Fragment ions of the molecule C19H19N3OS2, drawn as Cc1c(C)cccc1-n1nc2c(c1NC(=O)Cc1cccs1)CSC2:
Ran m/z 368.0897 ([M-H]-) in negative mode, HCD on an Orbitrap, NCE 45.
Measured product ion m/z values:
96.0033 12
97.0111 100
122.9902 27
145.0763 11
169.0760 3
198.1029 5
226.0977 2
244.0901 25
270.0707 2
368.0885 19
